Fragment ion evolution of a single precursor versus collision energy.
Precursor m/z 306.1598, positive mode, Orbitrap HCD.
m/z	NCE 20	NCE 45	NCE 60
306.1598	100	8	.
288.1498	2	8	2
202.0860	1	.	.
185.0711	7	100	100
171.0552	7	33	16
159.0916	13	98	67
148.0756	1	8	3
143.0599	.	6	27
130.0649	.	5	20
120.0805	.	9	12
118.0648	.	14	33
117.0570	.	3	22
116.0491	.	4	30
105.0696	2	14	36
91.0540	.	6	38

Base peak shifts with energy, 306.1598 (C19H20N3O+) first, then 185.0711 (C11H9N2O+) at the top of the ramp.
{"adduct": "[M+H]+", "fragments": "185.0711 C11H9N2O+, 171.0552 C10H7N2O+, 159.0916 C10H11N2+, 143.0599 C9H7N2+, 130.0649 C9H8N+, 120.0805 C8H10N+, 118.0648 C8H8N+, 117.0570 C8H7N+", "formula": "C19H19N3O", "smiles": "Cc1ccc(C)c(NC(=O)c2cc(C)nn2-c2ccccc2)c1"}
